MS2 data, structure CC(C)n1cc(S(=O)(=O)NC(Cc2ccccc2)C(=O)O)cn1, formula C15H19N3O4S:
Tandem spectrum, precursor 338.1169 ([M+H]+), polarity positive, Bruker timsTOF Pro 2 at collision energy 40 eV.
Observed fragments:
**large (>30%)** 120.0814 130.9916
**medium (5-30%)** 103.0549 119.0735
**small (<5%)** 118.0658 250.0656
CCS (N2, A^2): 179.8
